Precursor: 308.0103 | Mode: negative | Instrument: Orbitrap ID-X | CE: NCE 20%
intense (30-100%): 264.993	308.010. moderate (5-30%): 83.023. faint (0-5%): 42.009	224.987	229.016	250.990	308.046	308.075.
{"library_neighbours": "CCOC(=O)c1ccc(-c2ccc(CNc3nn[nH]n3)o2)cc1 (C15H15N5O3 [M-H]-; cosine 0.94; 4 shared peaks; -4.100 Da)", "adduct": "[M-H]-", "formula": "C12H9Cl2N5O", "smiles": "Clc1ccc(Cl)c(-c2ccc(CNc3nn[nH]n3)o2)c1"}
